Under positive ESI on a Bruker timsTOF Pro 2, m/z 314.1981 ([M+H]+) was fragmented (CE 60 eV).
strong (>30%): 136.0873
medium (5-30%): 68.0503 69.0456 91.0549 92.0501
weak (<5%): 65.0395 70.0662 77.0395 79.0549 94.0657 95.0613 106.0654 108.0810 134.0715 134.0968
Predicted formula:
C17H23N5O
Compound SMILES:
CCCc1ccc(NC(=O)NC2CCCn3nc(C)nc32)cc1
